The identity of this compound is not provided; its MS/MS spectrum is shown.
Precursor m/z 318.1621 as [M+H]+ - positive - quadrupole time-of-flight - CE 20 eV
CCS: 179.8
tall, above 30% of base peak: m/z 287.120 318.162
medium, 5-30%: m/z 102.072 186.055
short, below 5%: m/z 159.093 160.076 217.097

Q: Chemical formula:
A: C17H20FN3O2
Q: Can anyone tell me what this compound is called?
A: {[(2S,4S)-4-fluoro-1-(4-methyl-2-phenyl-1,3-oxazole-5-carbonyl)pyrrolidin-2-yl]methyl}(methyl)amine
Q: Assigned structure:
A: CNCC1CC(F)CN1C(=O)c1oc(-c2ccccc2)nc1C
